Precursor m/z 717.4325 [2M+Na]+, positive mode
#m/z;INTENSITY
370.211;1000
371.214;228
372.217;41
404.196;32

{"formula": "C19H29N3O3", "rdbe": "7", "instrument": "Bruker timsTOF Pro 2", "collision_energy": "40 eV", "ccs": "275.0"}
